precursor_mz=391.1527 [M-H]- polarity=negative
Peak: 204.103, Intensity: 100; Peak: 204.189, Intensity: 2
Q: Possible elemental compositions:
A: C20H20N6O3 (+0.7 ppm), C18H17FN10 (-5.6 ppm), C24H24O5 (-6.1 ppm), C25H28S2 (-8.3 ppm); 130 CHNOPSFCl formulas within 10 ppm
Q: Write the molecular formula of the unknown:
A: C20H20N6O3
Q: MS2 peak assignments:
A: 204.103 C12H14NO2-
Q: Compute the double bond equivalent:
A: 14
Q: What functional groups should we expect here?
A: carboxylic acid, urea, benzene ring, pyridine, piperidine
Q: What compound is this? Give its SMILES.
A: O=C(O)c1ccccc1C1CCN(C(=O)Nc2cccnc2-n2cncn2)CC1
Q: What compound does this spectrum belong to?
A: 2-(1-{[2-(1H-1,2,4-triazol-1-yl)pyridin-3-yl]carbamoyl}piperidin-4-yl)benzoic acid
Q: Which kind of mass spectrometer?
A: Bruker timsTOF Pro 2
Q: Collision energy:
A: 20 eV
Q: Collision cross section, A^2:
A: 195.6
